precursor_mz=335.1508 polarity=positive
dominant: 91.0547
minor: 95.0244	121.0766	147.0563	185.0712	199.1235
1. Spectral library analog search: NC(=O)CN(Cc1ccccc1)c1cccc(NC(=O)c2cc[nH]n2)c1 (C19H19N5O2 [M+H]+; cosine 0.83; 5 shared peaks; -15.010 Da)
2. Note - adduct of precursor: [M+H]+
3. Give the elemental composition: C19H18N4O2
4. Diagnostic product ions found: 91.0547 = benzyl/tropylium
5. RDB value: 13
6. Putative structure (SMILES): CC(=O)Nc1cccc(NC(=O)c2cnn(Cc3ccccc3)c2)c1
7. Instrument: Bruker timsTOF Pro 2
8. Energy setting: 40 eV
9. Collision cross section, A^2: 177.8
